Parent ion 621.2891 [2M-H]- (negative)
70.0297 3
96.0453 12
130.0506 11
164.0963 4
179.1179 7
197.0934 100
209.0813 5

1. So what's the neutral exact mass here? 311.1481
2. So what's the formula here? C14H21N3O5
3. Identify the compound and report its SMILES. CC(C)(C)c1noc(CCC(=O)N2CCOCC2C(=O)O)n1
4. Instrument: Bruker timsTOF Pro 2
5. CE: 60 eV
6. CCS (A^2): 249.1
